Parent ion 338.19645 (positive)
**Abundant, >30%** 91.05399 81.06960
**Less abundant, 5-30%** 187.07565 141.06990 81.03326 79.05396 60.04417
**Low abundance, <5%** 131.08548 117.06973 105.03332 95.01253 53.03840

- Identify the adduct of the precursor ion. [M+H]+
- neutral_monoisotopic_mass: 337.1889
- Empirical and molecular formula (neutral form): C18H27NO5
- Give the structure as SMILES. CC(C)(O)CC(CO)NC(=O)CC(O)CC(=O)Cc1ccccc1
- Instrument: Orbitrap ID-X
- Collision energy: 60% (normalized)
